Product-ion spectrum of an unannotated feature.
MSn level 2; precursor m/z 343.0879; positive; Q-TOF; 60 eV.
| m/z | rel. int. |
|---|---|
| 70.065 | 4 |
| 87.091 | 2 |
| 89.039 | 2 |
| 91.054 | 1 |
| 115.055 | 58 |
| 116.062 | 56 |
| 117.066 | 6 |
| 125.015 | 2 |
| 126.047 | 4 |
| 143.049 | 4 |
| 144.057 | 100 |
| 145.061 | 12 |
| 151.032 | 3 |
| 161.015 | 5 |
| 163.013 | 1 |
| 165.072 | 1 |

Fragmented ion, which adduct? [M+H]+. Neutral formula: C15H19ClN2O3S. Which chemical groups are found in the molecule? amide, sulfonamide, benzene ring, pyrrolidine, aryl chloride. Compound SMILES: Clc1ccc(C2CC2C(=O)N2CCC(NS(C)(=O)=O)C2)cc1.
